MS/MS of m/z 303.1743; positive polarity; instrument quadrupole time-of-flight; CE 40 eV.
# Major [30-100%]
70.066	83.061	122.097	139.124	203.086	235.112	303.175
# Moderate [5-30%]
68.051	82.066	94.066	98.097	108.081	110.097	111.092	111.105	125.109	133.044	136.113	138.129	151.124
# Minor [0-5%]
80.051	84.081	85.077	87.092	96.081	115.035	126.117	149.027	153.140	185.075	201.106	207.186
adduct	[M+H]+
neutral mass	302.1664
precursor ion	C14H27N2O3S+
fragments	235.112 C9H19N2O3S+; 139.124 C8H15N2+; 70.066 C4H8N+
formula	C14H26N2O3S
smiles	COCC1(S(=O)(=O)NC2CCN(C3CCCC3)C2)CC1
